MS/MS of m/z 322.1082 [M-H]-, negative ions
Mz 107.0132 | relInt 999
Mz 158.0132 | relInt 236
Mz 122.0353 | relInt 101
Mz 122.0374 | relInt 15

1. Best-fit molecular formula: C14H18ClN5O2
2. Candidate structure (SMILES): COc1ncc(Cl)c(NCC2CCOC2c2ccnn2C)n1
3. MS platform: Bruker timsTOF Pro 2
4. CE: 60 eV
5. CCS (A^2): 173.0
